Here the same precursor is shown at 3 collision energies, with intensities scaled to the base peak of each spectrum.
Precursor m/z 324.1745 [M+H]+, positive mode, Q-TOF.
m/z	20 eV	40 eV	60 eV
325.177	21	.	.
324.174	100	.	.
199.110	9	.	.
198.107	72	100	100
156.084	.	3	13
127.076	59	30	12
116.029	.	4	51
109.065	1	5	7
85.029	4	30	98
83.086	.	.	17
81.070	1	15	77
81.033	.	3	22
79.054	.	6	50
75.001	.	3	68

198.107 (C9H16N3S+) becomes the base peak at high energy, while 324.174 (C16H26N3O2S+) holds that role at low energy.
Exercise: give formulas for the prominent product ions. 198.107 C9H16N3S+; 127.076 C7H11O2+; 116.029 C3H6N3S+; 85.029 C4H5O2+; 83.086 C6H11+; 81.070 C6H9+; 81.033 C5H5O+; 79.054 C6H7+. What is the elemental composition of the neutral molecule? C16H25N3O2S. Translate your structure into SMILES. C1(CCC(=O)Nc2nnc(CC3CCCCC3)s2)CCCO1.
